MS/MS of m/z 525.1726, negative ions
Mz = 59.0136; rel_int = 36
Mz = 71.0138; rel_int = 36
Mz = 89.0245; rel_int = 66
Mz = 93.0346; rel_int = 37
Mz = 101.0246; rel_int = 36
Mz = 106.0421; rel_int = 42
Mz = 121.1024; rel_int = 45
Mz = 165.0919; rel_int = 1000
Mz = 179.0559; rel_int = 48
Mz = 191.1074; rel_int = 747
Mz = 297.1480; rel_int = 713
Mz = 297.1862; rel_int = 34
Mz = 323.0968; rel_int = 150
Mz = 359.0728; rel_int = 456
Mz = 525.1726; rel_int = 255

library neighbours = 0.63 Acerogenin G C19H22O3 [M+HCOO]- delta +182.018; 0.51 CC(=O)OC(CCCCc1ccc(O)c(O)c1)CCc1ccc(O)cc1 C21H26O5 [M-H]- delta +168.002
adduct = [M+Cl]-
candidate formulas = C23H33ClF2N2O5 (-2.9 ppm), C18H29F2N8O4P (+3.0 ppm), C22H34O12 (-3.7 ppm); 139 CHNOPSFCl formulas within 5 ppm
formula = C22H34O12
fragments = 323.0968 C12H19O10-; 191.1074 C12H15O2-; 165.0919 C10H13O2-
np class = Terpenoids; Monoterpenoids
smiles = CC1=C(C(=O)OC2OC(COC3OC(CO)C(O)C(O)C3O)C(O)C(O)C2O)C(C)(C)CC=C1
name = jasminoside R
instrument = Orbitrap ID-X
collision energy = stepped or merged NCE 20/30/60
